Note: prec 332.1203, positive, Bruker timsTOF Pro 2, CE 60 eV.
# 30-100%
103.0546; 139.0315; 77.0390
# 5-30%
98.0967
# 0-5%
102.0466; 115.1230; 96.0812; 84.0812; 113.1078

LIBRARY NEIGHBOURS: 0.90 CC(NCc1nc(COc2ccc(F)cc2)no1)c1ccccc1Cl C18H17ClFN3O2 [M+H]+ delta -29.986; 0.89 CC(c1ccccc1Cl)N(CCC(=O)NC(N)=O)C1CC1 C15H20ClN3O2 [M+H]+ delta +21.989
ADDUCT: [M+H]+
FORMULA: C14H22ClN3O2S
FRAGMENTS: 139.0315 C8H8Cl+, 103.0546 C8H7+, 102.0466 C8H6+, 98.0967 C6H12N+, 77.0390 C6H5+
SMILES: c1(Cl)ccccc1C(C)N1CCCC(CNS(N)(=O)=O)C1
